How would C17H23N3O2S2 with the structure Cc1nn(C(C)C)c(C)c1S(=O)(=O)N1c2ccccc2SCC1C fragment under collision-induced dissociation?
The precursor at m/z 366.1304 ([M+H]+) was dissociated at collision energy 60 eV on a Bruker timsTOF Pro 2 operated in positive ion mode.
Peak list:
<mass>95.0606 96.0684 97.0760 117.0577 123.0921 130.0657 131.0726 138.1158 143.0276 149.0300 150.0380 161.0384</mass>
<rel_int>37 88 45 29 33 15 10 37 12 29 100 22</rel_int>
<ion>"C5H7N2+" "C5H8N2+" "C5H9N2+" "C8H7N+" "C7H11N2+" "C9H8N+" "C9H9N+" "C8H14N2+" "C5H7N2OS+" "C8H7NS+" "C8H8NS+" ""</ion>
CCS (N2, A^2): 177.7
